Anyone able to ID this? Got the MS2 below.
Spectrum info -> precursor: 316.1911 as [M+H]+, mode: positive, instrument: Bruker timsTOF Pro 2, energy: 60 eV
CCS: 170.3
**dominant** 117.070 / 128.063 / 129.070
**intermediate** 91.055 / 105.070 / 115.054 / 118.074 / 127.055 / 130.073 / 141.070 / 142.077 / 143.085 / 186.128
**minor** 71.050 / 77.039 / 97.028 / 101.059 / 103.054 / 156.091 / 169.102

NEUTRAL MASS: 315.1834
PRECURSOR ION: C19H26NO3+
FRAGMENTS: 141.070 C11H9+; 129.070 C10H9+; 128.063 C10H8+; 127.055 C10H7+; 117.070 C9H9+; 115.054 C9H7+; 105.070 C8H9+; 91.055 C7H7+
DIAGNOSTIC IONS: 91.055 = benzyl/tropylium, 77.039 = phenyl
FORMULA: C19H25NO3
RDBE: 8
GROUPS: amide; methoxy; benzene ring
SMILES: C1CCCC12CN(C(=O)C1(OC)CCOC1)Cc1ccccc12
